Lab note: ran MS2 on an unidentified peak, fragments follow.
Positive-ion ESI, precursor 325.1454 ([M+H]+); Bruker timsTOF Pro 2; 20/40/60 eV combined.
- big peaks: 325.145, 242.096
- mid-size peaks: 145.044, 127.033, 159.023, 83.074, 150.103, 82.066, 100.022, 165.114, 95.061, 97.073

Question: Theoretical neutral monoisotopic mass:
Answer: 324.1368
Question: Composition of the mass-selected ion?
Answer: C13H21N6O2S+
Question: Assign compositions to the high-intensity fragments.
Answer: 242.096 C10H16N3O2S+; 150.103 C8H12N3+; 83.074 C5H9N+
Question: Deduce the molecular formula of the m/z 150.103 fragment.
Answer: C8H12N3+
Question: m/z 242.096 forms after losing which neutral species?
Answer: C3H5N3
Question: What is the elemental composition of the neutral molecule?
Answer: C13H20N6O2S
Question: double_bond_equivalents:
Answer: 7
Question: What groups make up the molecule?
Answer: sulfonamide; piperidine; imidazole
Question: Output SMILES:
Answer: CCn1cnc(S(=O)(=O)N2CCCCC2c2n[nH]c(C)n2)c1
